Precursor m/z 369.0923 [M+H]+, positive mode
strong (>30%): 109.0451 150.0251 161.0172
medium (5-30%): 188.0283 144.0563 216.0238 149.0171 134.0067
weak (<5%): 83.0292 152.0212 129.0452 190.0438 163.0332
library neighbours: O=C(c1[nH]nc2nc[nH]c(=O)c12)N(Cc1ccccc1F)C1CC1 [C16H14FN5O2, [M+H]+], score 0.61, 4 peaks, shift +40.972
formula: C17H13FN6OS
precursor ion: C17H14FN6OS+
fragments: 109.0451 C7H6F+
diagnostic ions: 109.0451 = fluorobenzyl
smiles: O=C(CSc1nc2ccccc2c2nnnn12)NCc1ccccc1F
instrument: Bruker timsTOF Pro 2
collision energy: 40 eV
ccs: 185.2
